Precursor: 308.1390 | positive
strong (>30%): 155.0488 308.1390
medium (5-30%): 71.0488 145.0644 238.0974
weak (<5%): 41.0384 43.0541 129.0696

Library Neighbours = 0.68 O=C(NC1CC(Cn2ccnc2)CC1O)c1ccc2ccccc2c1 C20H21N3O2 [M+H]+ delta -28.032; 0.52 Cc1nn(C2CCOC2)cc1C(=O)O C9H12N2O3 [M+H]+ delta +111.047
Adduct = [M+H]+
Formula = C18H17N3O2
Fragments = 238.0974 C14H12N3O+; 155.0488 C11H7O+; 71.0488 C4H7O+
Smiles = O=C(Nc1cnn(C2CCOC2)c1)c1cccc2ccccc12
Instrument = Orbitrap ID-X
Collision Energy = merged NCE 20/45/60
